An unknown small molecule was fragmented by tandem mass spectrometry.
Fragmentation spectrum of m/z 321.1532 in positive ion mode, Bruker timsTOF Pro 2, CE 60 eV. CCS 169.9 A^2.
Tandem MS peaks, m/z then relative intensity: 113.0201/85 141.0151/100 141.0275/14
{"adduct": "[M+H]+", "precursor_ion": "C16H19F2N4O+", "fragments": "141.0151 C7H3F2O+, 113.0201 C6H3F2+", "formula": "C16H18F2N4O", "rdbe": "9", "smiles": "CCn1cnnc1C1CCN(C(=O)c2cc(F)ccc2F)CC1", "name": "1-(2,5-difluorobenzoyl)-4-(4-ethyl-4H-1,2,4-triazol-3-yl)piperidine"}
